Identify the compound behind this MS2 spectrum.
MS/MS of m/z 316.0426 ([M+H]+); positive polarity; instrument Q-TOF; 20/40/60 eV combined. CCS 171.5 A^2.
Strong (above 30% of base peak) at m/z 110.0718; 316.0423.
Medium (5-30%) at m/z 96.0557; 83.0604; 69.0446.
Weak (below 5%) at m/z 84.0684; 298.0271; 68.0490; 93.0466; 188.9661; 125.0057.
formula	C11H13N3O4S2
smiles	Cc1cc(S(=O)(=O)N(C)c2cnn(C)c2)sc1C(=O)O
